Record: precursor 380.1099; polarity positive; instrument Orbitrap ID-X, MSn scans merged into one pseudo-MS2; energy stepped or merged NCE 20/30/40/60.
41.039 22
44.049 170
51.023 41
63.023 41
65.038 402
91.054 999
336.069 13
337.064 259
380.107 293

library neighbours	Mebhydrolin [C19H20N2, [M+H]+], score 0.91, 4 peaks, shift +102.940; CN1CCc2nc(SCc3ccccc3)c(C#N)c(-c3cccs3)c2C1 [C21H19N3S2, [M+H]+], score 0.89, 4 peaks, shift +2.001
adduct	[M+H-H2O]+
candidate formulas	C10H25Cl2N5O7 (+0.2 ppm), C17H23N3O4S2 (+0.5 ppm), C12H24ClN7O2S2 (+2.6 ppm); 83 CHNOPSFCl formulas within 5 ppm
formula	C17H23N3O4S2
fragments	91.054 C7H7+, 44.049 C2H6N+
groups	amide, sulfone, benzene ring
smiles	c1cc(C(C)C)c(OC(C)C(=O)Nc2nnc(S(=O)(=O)CC)s2)cc1C
